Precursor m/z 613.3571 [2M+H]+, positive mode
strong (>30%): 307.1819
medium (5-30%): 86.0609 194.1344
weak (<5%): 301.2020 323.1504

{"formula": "C17H23FN2O2", "smiles": "O=C(C1CC(O)CN1)N1CCC(Cc2cccc(F)c2)CC1", "instrument": "Bruker timsTOF Pro 2", "collision_energy": "stepped 20/40/60 eV", "ccs": "240.2"}
